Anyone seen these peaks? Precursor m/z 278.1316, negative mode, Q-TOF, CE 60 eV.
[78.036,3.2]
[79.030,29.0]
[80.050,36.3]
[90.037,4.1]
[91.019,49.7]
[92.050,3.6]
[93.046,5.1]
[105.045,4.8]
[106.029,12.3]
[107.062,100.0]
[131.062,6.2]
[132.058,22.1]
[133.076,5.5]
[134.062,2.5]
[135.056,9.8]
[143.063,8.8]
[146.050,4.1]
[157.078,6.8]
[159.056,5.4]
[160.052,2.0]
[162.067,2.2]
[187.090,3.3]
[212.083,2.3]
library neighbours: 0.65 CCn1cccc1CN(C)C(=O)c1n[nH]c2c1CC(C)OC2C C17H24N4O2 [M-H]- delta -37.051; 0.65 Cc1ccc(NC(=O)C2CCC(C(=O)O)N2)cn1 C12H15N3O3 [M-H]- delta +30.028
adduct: [M-H]-
formula: C14H18FN3O2
fragments: 107.062 C6H7N2-; 91.019 C6H3O-; 80.050 C5H6N-
groups: amide; pyrazole
smiles: CC1Cc2c(C(=O)N3CCC=C(F)C3)n[nH]c2C(C)O1
